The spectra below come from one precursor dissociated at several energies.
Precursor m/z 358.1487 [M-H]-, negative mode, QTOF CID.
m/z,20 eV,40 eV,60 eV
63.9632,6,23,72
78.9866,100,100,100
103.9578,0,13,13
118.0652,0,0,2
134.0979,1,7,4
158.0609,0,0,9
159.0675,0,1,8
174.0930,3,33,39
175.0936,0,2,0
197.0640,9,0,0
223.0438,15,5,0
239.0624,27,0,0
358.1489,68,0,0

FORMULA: C20H25NO3S
SMILES: Cc1ccc(C)c(CS(=O)(=O)CC(=O)Nc2cccc(C(C)C)c2)c1
